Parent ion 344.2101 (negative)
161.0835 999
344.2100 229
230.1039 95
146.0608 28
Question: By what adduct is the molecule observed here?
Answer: [M-H]-
Question: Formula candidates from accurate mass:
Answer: C16H32N3O3P (-2.2 ppm), C18H27N5O2 (+2.6 ppm), C13H27F4N5O (+6.4 ppm); 18 CHNOPSFCl formulas within 10 ppm
Question: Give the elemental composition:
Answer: C18H27N5O2
Question: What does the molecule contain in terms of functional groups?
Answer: urea; pyridine; pyrazole
Question: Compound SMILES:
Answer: C(=O)(NCCOC1CCCCC1C)Nc1cnc2c(c1)c(C)nn2C
Question: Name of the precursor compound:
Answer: 3-{1,3-dimethyl-1H-pyrazolo[3,4-b]pyridin-5-yl}-1-{2-[(2-methylcyclohexyl)oxy]ethyl}urea
Question: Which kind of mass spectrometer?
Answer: Bruker timsTOF Pro 2
Question: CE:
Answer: 20 eV
Question: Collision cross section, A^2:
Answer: 192.7
